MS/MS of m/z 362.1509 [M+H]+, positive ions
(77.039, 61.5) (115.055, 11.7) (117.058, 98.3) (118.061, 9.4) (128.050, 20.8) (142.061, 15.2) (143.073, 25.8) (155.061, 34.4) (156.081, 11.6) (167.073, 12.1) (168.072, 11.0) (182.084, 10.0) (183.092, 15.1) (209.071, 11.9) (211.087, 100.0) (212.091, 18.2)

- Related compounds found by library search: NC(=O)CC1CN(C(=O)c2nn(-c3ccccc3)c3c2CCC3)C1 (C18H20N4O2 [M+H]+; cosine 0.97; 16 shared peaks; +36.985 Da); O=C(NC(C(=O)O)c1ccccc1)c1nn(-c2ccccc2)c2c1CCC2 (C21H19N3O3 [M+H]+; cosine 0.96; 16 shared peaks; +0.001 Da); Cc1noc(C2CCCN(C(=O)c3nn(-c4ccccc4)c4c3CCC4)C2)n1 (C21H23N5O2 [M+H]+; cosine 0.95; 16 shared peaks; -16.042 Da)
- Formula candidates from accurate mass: C11H26ClFN5O3P (-2.7 ppm), C21H19N3O3 (+2.7 ppm), C11H29ClN5O2PS (-8.8 ppm); 81 CHNOPSFCl formulas within 10 ppm
- What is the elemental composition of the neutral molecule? C21H19N3O3
- Substructure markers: 77.039 = phenyl
- Substructure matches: ester, amide, benzene ring, pyrazole
- 2D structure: CC(=O)Nc1ccc(OC(=O)c2nn(-c3ccccc3)c3c2CCC3)cc1
- Annotated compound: 4-acetamidophenyl 1-phenyl-1H,4H,5H,6H-cyclopenta[c]pyrazole-3-carboxylate
- MS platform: Bruker timsTOF Pro 2
- CE: 60 eV
- CCS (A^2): 198.1
